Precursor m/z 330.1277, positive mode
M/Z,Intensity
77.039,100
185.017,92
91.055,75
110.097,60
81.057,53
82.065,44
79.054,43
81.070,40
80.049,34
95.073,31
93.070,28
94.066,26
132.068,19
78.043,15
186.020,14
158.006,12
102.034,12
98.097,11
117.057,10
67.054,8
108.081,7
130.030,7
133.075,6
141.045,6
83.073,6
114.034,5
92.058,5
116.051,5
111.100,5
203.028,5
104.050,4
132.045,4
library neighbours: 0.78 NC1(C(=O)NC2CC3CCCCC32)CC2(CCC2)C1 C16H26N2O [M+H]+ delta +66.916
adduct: [M+H]+
candidate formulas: C14H20FN3O3S (-1.6 ppm), C17H19N3O2S (+1.9 ppm), C11H22Cl2FN5O (+5.7 ppm), C11H19ClF3N5O (-7.9 ppm); 54 CHNOPSFCl formulas within 10 ppm
formula: C17H19N3O2S
diagnostic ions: 77.039 = phenyl
groups: urea; benzene ring
smiles: O=C(Nc1csnc1-c1ccccc1)NC1CCOC1C1CC1
instrument: Bruker timsTOF Pro 2
collision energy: 60 eV
ccs: 173.3
